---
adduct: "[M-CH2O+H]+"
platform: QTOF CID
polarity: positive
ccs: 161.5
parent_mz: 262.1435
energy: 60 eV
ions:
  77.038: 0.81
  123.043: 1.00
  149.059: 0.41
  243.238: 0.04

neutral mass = 291.1471
candidate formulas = C16H21NO4 (-0.9 ppm), C9H18FN7O3 (+4.4 ppm), C7H20F3N7S (+5.1 ppm), C12H25N3OS2 (+9.9 ppm); 17 CHNOPSFCl formulas within 10 ppm
formula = C16H21NO4
fragments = 149.059 C9H9O2+; 123.043 C7H7O2+; 77.038 C6H5+
groups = carboxylic acid, tertiary amine, benzene ring, piperidine
smiles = O=C(O)CC1CCN(Cc2ccc3c(c2)OCCO3)CC1
name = 2-{1-[(2,3-dihydro-1,4-benzodioxin-6-yl)methyl]piperidin-4-yl}acetic acid
